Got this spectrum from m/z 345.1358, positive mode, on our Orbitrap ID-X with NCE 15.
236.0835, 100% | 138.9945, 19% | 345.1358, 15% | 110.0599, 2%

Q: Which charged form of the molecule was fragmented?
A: [M+H]+
Q: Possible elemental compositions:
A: C13H22F2O8 (+0.7 ppm), C13H16N10S (+1.5 ppm), C19H21ClN2O2 (-1.8 ppm), C9H24N6O4S2 (-4.4 ppm), C13H26Cl2N2O4 (+4.5 ppm); 37 CHNOPSFCl formulas within 5 ppm
Q: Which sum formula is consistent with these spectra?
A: C19H21ClN2O2
Q: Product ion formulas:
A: 236.0835 C13H15ClNO+; 138.9945 C7H4ClO+
Q: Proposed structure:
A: Cc1cccnc1OCC1CCN(C(=O)c2ccccc2Cl)CC1
